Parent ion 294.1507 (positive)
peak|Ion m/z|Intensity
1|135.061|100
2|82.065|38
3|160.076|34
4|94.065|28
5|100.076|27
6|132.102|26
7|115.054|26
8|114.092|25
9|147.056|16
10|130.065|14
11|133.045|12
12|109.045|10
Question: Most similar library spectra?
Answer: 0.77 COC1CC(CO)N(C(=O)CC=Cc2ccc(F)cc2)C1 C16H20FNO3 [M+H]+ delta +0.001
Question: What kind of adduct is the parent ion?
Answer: [M+H]+
Question: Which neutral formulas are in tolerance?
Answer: C11H24ClN5S (-2.3 ppm), C16H20FNO3 (+2.4 ppm), C10H21FN5O2P (+5.9 ppm), C11H20F5NO2 (+6.8 ppm), C9H17F2N7O2 (+7.7 ppm); 19 CHNOPSFCl formulas within 10 ppm
Question: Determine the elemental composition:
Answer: C16H20FNO3
Question: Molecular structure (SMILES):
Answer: COC1CC(CO)N(C(=O)CC=Cc2ccccc2F)C1
Question: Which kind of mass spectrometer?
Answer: Bruker timsTOF Pro 2
Question: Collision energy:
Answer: 40 eV
Question: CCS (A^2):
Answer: 169.1
